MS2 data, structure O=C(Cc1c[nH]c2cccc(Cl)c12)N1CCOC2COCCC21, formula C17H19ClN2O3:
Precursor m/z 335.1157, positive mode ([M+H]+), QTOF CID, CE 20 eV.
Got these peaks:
intense: 144.102 [C7H14NO2+]; 164.026 [C9H7ClN+]; 335.116 [C17H20ClN2O3+]. faint: 128.027.
Ion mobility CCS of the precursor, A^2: 174.9
